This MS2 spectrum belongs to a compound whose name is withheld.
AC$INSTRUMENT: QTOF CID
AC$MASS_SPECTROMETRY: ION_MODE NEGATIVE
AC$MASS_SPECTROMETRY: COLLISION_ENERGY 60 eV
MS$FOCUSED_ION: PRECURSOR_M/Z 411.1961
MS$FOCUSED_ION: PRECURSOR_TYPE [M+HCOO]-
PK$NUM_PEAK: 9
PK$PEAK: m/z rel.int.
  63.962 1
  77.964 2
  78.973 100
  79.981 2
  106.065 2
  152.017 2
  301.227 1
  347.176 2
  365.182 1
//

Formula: C19H30N2O3S. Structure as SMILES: CC(C)(C)C1CCC(CNC(=O)c2cccc(CS(N)(=O)=O)c2)CC1.
